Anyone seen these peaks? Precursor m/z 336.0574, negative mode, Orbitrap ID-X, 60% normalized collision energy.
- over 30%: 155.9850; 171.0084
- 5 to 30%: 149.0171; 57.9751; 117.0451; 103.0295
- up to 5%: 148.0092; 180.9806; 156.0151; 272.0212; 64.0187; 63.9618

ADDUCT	[M-H]-
FORMULA	C15H16ClN3O2S
FRAGMENTS	171.0084 C7H6ClNO2-, 149.0171 C7H5N2S-, 57.9751 CNS-
SMILES	COc1cc(NC(=S)NCc2cccnc2)c(OC)cc1Cl
NAME	1-(4-chloro-2,5-dimethoxyphenyl)-3-(pyridin-3-ylmethyl)thiourea
